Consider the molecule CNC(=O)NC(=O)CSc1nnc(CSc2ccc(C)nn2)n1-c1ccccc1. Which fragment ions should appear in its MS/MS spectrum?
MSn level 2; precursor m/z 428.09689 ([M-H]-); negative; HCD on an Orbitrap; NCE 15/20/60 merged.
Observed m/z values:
below 5%: 41.99802 [CNO-]. 5-30%: 117.04523; 245.04923 [C11H9N4OS-]; 314.05307 [C14H12N5S2-]; 428.09604 [C18H18N7O2S2-]. above 30% of base peak: 125.01720 [C5H5N2S-]; 371.07459 [C16H15N6OS2-].
